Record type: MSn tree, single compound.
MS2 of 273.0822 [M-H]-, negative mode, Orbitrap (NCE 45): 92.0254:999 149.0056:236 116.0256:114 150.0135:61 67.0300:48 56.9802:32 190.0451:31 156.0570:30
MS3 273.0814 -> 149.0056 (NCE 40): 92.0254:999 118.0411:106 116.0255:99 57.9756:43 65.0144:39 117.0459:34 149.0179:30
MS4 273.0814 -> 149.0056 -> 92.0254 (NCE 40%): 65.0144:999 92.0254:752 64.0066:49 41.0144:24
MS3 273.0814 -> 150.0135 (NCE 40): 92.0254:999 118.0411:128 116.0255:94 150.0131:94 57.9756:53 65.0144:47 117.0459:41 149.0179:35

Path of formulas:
C13H13N4OS- -(C7H10NO)-> C6H3N3S-
C13H13N4OS- -(C7H9NO)-> C6H4N3S-
formula	C13H14N4OS
smiles	C=CCN(C(=O)c1csc(-c2cnc[nH]2)n1)C1CC1
